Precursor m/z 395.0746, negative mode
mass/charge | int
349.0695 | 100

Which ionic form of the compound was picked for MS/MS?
[M+HCOO]-
Determine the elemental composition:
C13H19FN2O4S2
Elucidated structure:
Cc1ccc(S(=O)(=O)N2CCCC(NS(C)(=O)=O)C2)cc1F
Instrument:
Orbitrap ID-X
Energy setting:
NCE 15
